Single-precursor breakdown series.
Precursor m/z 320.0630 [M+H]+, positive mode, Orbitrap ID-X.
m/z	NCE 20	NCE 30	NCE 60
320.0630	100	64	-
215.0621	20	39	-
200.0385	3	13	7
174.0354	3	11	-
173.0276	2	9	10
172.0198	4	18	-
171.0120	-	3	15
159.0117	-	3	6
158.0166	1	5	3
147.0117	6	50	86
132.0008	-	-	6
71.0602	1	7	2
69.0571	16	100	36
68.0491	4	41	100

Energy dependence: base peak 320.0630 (C12H16ClFN3O2S+) at low CE -> 68.0491 (C4H6N+) at high CE.
Fragmentation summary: 200.0385 C8H8ClFN3+, 171.0120 C7H5ClFN2+, 147.0117 C5H5ClFN2+, 69.0571 C4H7N+, 68.0491 C4H6N+. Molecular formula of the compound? C12H15ClFN3O2S. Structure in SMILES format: n1cc(Cl)cc(F)c1N1CCN(S(=O)(=O)C2CC2)CC1.
